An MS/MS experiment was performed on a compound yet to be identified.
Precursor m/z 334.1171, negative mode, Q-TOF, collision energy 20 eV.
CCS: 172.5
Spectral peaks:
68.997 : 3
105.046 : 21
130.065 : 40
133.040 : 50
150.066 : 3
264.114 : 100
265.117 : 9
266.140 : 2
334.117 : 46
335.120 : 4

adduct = [M-H]-
neutral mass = 335.1245
precursor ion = C17H15F3N3O-
fragments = 264.114 C16H14N3O-, 133.040 C7H5N2O-, 130.065 C9H8N-
formula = C17H16F3N3O
rdbe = 10
groups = urea; benzene ring; pyridine; trifluoromethyl
smiles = O=C(NCc1cccnc1)NC1(C(F)(F)F)CCc2ccccc21
